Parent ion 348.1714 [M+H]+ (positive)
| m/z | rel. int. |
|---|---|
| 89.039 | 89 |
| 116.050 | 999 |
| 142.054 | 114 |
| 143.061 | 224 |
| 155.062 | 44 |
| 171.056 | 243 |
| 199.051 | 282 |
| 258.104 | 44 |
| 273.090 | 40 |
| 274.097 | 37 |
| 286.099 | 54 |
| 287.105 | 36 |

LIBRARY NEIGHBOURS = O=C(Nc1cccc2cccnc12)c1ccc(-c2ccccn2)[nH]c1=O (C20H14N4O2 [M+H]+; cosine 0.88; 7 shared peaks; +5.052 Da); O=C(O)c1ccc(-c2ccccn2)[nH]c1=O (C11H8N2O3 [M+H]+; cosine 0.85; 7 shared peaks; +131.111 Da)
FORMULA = C21H21N3O2
RDBE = 13
SMILES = CCCCc1ccc(NC(=O)c2ccc(-c3ccccn3)[nH]c2=O)cc1
NAME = N-(4-butylphenyl)-6-oxo-1,6-dihydro-[2,2'-bipyridine]-5-carboxamide
INSTRUMENT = Bruker timsTOF Pro 2
COLLISION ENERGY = 60 eV
CCS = 192.1
